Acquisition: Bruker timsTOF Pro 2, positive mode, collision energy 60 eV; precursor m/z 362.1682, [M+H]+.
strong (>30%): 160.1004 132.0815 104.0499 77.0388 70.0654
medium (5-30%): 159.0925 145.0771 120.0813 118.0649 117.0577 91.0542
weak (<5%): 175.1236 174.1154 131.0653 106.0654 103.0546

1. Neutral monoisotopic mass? 361.1602
2. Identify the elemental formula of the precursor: C19H22F2N3O2+
3. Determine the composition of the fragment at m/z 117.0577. C8H7N+
4. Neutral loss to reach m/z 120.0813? C11H12F2N2O2
5. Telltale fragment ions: 77.0388 = phenyl
6. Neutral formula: C19H21F2N3O2
7. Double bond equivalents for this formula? 10
8. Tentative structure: O=C(CN1CCN(c2ccccc2)CC1)Nc1ccccc1OC(F)F
